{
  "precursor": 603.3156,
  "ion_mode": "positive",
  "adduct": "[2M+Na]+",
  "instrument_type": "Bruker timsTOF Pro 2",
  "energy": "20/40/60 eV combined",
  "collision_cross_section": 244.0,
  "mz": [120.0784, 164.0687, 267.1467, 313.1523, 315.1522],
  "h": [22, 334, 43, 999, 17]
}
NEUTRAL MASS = 290.1630
PRECURSOR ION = C32H44N4NaO6+
FRAGMENTS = 313.1523 C16H22N2NaO3+, 267.1467 C15H20N2NaO+, 164.0687 C7H11NNaO2+
FORMULA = C16H22N2O3
RDBE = 7
GROUPS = carboxylic acid; amide; tertiary amine; benzene ring; piperidine
SMILES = CCN(C(=O)CN1CCCCC1C(=O)O)c1ccccc1
